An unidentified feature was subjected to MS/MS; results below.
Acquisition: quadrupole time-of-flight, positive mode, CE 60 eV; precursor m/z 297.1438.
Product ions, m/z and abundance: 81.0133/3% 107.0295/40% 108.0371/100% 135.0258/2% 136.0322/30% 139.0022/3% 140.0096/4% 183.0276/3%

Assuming [M+H]+, subtracting the adduct gives 297.1438 - 1.0073 = 296.1365 Da for the neutral.
There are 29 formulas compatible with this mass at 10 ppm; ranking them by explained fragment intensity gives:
C15H21FN2OS +2.2 ppm, 100%
C17H22ClFO +7.4 ppm, 95%
C17H19F3O -7.7 ppm, 95%
C16H22FO2P +8.0 ppm, 95%
C15H18F2N2O2 +9.8 ppm, 95%
Peak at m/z 140.0096: consistent with C7H5FS+ from C15H21FN2OS, impossible for C17H19F3O.
Looks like C15H21FN2OS is the answer: fragments fit, +2.2 ppm, RDBE 6.
Main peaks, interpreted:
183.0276 C9H8FOS+, loss of C6H14N2
140.0096 C7H5FS+, loss of C8H17N2O
136.0322 C8H5FO+, loss of C7H17N2S
108.0371 C7H5F+, loss of C8H17N2OS
107.0295 C7H4F+, loss of C8H18N2OS
Assign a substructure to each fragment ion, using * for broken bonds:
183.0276 *C(=O)c1ccc(F)c(CSC)c1
140.0096 *SCc1cc(*)ccc1F
136.0322 *Cc1cc(C(*)=O)ccc1F
108.0371 *Cc1cc(*)ccc1F
Answer: 1-{4-fluoro-3-[(methylsulfanyl)methyl]benzoyl}-2-methylpiperidin-4-amine; C15H21FN2OS; CSCc1cc(C(=O)N2CCC(N)CC2C)ccc1F
